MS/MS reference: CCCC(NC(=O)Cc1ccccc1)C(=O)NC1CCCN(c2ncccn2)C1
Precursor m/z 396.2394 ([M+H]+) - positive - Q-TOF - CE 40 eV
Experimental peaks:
72.082: 7%,
91.055: 3%,
108.057: 6%,
134.072: 7%,
162.104: 100%,
179.131: 6%,
190.124: 3%,
278.199: 3%
